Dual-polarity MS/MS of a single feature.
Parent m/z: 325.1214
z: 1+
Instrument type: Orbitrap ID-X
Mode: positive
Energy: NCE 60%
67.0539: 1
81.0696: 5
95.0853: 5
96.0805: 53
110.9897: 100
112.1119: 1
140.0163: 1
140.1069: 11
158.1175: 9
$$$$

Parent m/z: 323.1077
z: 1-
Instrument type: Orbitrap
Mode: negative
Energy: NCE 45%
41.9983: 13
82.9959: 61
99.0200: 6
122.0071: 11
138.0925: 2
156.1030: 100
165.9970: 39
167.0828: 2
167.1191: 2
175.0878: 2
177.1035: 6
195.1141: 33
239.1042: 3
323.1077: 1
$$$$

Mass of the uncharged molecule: 324.1141 from 325.1214 as [M+H]+, 324.1150 from 323.1077 as [M-H]-.
Formula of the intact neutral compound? C15H20N2O4S
Q: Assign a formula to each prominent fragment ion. from the [M+H]+ precursor, 158.1175 C8H16NO2+; 140.1069 C8H14NO+; 110.9897 C5H3OS+; 96.0805 C6H10N+; 81.0696 C6H9+
Report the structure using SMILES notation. O=C(O)CCC1CCCN(C(=O)CNC(=O)c2cccs2)C1
